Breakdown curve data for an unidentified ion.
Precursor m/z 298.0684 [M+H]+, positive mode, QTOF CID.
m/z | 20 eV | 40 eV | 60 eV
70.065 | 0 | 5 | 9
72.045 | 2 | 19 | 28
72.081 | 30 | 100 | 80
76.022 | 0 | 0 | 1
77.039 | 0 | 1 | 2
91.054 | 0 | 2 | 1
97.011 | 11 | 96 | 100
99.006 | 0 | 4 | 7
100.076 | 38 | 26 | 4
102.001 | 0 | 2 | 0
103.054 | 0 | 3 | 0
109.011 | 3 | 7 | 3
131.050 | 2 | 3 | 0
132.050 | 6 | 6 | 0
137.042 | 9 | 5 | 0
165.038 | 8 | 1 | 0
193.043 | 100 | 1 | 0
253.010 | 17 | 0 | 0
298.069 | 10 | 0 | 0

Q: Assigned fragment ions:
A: 253.010 C10H9N2O2S2+, 100.076 C5H10NO+, 97.011 C5H5S+, 72.081 C4H10N+, 72.045 C3H6NO+
Q: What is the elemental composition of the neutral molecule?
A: C12H15N3O2S2
Q: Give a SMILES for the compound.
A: CC(Sc1nnc(Cc2cccs2)o1)C(=O)N(C)C
